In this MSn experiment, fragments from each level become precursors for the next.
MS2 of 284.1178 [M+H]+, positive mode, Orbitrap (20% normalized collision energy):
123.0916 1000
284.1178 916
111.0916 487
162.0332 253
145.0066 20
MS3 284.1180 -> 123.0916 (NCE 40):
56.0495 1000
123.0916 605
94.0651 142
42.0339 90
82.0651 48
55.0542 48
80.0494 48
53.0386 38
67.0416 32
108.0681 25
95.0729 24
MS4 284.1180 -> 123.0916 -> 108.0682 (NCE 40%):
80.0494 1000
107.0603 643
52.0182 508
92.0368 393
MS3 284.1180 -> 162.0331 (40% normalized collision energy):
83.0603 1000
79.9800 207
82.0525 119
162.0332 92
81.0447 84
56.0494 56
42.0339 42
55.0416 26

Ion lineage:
C11H18N5O2S+ -(C4H7N3O2S)-> C7H11N2+ -(CH3)-> C6H8N2+
C11H18N5O2S+ -(C7H10N2)-> C4H8N3O2S+
MolecularFormula: C11H17N5O2S
Output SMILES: Cc1nn(C)c(C)c1CNS(=O)(=O)c1ccnn1C
